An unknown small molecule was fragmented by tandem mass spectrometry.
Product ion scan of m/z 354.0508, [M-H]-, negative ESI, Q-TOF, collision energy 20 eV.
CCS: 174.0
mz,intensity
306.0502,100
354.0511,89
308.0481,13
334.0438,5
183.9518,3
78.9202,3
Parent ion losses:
FH (hydrogen fluoride) to 334.0438
What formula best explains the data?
C16H19BrFNO2
Substructure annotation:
carboxylic acid; tertiary amine; benzene ring; pyrrolidine; aryl fluoride; aryl bromide
Give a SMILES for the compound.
O=C(O)C1CC2CCCCC2N1Cc1cc(Br)ccc1F
